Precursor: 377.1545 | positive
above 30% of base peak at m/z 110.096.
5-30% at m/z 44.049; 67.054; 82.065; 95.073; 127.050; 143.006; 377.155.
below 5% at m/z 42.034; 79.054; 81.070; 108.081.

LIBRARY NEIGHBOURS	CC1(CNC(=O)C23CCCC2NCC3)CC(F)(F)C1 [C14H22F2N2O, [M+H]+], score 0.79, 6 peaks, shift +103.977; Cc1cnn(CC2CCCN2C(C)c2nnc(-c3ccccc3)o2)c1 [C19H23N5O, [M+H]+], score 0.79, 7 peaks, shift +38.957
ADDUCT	[M+H]+
NEUTRAL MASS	376.1466
FORMULA	C19H22ClFN4O
FRAGMENTS	143.006 C7H5ClF+; 110.096 C7H12N+; 82.065 C5H8N+; 81.070 C6H9+; 79.054 C6H7+; 67.054 C5H7+; 44.049 C2H6N+
CLASS	Carboxylic acid derivatives
SMILES	CN1CC2C(C1)C2CN(Cc1ccc(F)c(Cl)c1)C(=O)c1cn(C)cn1
INSTRUMENT	Orbitrap ID-X
COLLISION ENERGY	NCE 20/30/60 merged
